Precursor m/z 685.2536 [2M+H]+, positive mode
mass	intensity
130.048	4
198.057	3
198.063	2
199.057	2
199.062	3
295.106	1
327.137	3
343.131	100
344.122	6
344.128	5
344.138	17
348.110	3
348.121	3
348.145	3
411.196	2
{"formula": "C18H18N2O5", "precursor_ion": "C36H37N4O10+", "fragments": "343.131 C18H19N2O5+, 130.048 C5H8NO3+", "smiles": "N1(C(=O)c2ccc(Oc3ccccc3)nc2)CCOCC1CC(=O)O", "name": "2-[4-(6-phenoxypyridine-3-carbonyl)morpholin-3-yl]acetic acid", "instrument": "Bruker timsTOF Pro 2", "collision_energy": "20/40/60 eV combined", "ccs": "251.7"}
